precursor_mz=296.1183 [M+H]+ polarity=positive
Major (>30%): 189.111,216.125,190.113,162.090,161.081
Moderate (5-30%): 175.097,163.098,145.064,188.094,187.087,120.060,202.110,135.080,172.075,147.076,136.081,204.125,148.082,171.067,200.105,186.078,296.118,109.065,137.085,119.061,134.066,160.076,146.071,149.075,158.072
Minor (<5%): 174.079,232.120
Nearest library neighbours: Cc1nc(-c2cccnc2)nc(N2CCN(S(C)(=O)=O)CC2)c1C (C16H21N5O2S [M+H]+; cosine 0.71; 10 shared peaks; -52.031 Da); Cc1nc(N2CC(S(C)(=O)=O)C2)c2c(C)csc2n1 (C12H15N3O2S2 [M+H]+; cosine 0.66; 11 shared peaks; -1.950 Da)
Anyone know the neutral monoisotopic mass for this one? 295.1103
Which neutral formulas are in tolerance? C12H17N5O2S (+2.5 ppm), C14H15F2N3O2 (-7.5 ppm), C7H15F2N9S (-9.8 ppm); 29 CHNOPSFCl formulas within 10 ppm
MolecularFormula: C12H17N5O2S
2D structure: CCCc1cc(N2CC(S(C)(=O)=O)C2)n2ncnc2n1
Annotated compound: 3-methanesulfonyl-1-{5-propyl-[1,2,4]triazolo[1,5-a]pyrimidin-7-yl}azetidine
Instrument: Bruker timsTOF Pro 2
Energy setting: 40 eV
Collision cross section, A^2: 170.8
